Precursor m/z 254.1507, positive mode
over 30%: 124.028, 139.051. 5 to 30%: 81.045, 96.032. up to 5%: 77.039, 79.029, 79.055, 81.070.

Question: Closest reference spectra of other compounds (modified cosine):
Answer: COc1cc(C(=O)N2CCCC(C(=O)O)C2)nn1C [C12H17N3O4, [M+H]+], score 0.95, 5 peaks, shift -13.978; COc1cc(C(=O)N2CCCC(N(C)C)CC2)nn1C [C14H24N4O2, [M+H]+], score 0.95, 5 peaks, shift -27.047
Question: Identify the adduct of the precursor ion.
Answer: [M+H]+
Question: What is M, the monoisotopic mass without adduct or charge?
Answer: 253.1426
Question: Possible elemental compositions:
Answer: C12H19N3O3 (+3.1 ppm), C11H24ClNO3 (-4.1 ppm), C10H16FN7 (-6.7 ppm); 8 CHNOPSFCl formulas within 10 ppm
Question: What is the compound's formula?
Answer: C12H19N3O3
Question: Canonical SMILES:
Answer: COc1cc(C(=O)N2CCC(O)C2(C)C)nn1C
Question: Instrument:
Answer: Bruker timsTOF Pro 2
Question: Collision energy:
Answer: 60 eV
